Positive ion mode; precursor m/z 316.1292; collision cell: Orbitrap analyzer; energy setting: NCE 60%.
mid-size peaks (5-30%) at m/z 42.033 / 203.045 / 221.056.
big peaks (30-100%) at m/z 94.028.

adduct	[M+H]+
formula	C16H17N3O4
smiles	Cc1nc(-c2ccco2)[nH]c(=O)c1C(=O)N1CCC2CC2(O)C1
